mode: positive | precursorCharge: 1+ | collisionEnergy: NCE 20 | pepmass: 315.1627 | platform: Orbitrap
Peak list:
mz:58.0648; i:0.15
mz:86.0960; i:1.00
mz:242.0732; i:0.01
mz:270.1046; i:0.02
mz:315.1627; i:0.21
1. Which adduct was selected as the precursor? [M+H]+
2. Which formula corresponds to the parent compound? C19H23ClN2
3. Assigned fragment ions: 86.0960 C5H12N+, 58.0648 C3H8N+
4. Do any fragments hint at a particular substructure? 58.0648 = dimethyliminium
5. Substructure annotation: tertiary amine; aniline nitrogen; benzene ring; aryl chloride
6. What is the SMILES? CN(C)CCCN1c2ccccc2CCc2ccc(Cl)cc21
7. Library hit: clomipramine
